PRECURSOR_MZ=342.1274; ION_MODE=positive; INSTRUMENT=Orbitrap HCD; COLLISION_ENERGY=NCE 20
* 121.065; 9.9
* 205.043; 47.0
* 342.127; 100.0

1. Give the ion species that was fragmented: [M+H]+
2. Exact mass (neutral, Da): 341.1198
3. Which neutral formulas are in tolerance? C10H21ClFN7OS (+0.1 ppm), C18H19N3O2S (+1.0 ppm), C13H14F3N7O (-3.1 ppm); 31 CHNOPSFCl formulas within 5 ppm
4. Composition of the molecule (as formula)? C18H19N3O2S
5. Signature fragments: 121.065 = methoxybenzyl
6. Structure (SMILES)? COc1ccc(CNC(=O)c2sc3nc(C)cc(C)c3c2N)cc1
